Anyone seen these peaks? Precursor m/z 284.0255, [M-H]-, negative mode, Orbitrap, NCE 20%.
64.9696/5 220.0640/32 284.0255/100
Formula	C11H12ClN3O2S
Fragments	64.9696 HO2S-
Class	Isoquinolines and derivatives
Smiles	NCCNS(=O)(=O)c1ccc(Cl)c2ccncc12
